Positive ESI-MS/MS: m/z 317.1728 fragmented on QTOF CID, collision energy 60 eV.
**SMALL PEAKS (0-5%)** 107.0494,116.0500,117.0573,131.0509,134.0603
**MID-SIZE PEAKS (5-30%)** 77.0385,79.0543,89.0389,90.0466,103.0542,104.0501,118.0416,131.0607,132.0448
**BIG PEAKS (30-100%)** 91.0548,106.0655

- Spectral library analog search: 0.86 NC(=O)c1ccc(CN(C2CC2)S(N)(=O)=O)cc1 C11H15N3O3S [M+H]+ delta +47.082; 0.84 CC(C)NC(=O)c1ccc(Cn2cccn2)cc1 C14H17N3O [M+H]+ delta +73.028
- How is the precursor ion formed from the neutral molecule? [M+H]+
- What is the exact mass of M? 316.1648
- Chemical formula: C15H20N6O2
- Top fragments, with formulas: 131.0607 C8H7N2+; 106.0655 C7H8N+; 104.0501 C7H6N+; 91.0548 C7H7+; 90.0466 C7H6+; 89.0389 C7H5+; 79.0543 C6H7+; 77.0385 C6H5+
- Determine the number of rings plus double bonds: 9
- Top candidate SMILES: CCC(C)NC(=O)c1ccc(CNC(=O)Cn2cnnn2)cc1
